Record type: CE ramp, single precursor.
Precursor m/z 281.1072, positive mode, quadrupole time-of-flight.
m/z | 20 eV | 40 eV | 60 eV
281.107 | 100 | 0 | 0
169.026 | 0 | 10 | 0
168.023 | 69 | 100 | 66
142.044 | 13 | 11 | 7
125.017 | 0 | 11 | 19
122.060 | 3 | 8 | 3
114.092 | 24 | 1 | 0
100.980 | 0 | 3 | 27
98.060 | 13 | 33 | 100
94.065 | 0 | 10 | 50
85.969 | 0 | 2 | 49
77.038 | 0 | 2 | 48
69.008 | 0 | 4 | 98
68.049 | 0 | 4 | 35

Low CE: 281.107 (C12H17N4O2S+) most intense. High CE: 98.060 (C5H8NO+) most intense.
1. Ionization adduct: [M+H]+
2. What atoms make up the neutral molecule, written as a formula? C12H16N4O2S
3. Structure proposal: O=C(Nc1nnc(C2CC2)s1)N1CCC2CC2(O)C1
4. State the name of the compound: rac-(1R,6R)-N-(5-cyclopropyl-1,3,4-thiadiazol-2-yl)-1-hydroxy-3-azabicyclo[4.1.0]heptane-3-carboxamide
